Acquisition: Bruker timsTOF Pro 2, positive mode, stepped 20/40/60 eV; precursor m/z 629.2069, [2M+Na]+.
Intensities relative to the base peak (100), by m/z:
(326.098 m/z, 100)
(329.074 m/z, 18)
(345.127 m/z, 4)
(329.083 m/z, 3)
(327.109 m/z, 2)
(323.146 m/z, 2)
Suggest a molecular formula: C14H16F3NO3. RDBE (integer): 6. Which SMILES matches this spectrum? CN(CC1CCCCO1)C(=O)c1cc(F)c(F)c(O)c1F. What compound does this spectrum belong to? 2,4,5-trifluoro-3-hydroxy-N-methyl-N-[(oxan-2-yl)methyl]benzamide.
